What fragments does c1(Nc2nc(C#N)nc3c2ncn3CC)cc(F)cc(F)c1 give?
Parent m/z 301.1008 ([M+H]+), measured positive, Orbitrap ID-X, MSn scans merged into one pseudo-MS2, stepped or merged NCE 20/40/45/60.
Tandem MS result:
55.029 | 4%
79.018 | 5%
119.035 | 10%
129.038 | 20% = C6H5F2N+
141.026 | 5%
174.046 | 6%
177.026 | 13%
199.042 | 6%
246.059 | 33% = C11H6F2N5+
253.064 | 25% = C12H6FN6+
273.070 | 100% = C12H7F2N6+
301.101 | 38% = C14H11F2N6+
